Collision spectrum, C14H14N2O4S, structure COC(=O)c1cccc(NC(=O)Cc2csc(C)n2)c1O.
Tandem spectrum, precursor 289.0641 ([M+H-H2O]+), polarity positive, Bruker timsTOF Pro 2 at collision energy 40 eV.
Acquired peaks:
dominant [>30%] | 112.022 [C5H6NS+] 201.048 [C11H9N2S+] 229.041 [C12H9N2OS+]
intermediate [5-30%] | 70.997 95.992 [C4H2NS+] 137.017 [C6H5N2S+] 140.016 [C6H6NOS+] 143.058 160.022 188.015 202.031 214.049
minor [<5%] | 113.017 [C4H5N2S+] 144.044 [C9H6NO+] 144.048 190.053 216.010 [C11H6NO2S+] 257.040 [C13H9N2O2S+]
CCS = 162.7
